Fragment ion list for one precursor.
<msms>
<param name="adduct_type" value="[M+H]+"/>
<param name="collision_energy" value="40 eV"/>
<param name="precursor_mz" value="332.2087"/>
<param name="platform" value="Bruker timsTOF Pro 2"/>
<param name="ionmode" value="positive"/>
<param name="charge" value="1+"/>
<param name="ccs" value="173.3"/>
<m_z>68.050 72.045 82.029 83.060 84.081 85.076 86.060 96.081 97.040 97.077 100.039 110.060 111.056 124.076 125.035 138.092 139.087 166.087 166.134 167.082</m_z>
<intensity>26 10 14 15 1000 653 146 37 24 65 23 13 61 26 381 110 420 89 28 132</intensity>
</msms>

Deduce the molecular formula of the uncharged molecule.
C17H25N5O2
Connectivity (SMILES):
CCCc1noc(CCC(=O)N2CCCC(n3cc(C)cn3)C2)n1
